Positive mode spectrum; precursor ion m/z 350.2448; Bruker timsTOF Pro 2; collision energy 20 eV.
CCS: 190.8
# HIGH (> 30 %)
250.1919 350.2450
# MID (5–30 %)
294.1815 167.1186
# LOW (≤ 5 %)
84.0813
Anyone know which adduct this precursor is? [M+H]+
Assigned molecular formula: C19H31N3O3
Annotation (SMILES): CC(C)(C)OC(=O)N1CCC(N(CCCO)Cc2ccccn2)CC1
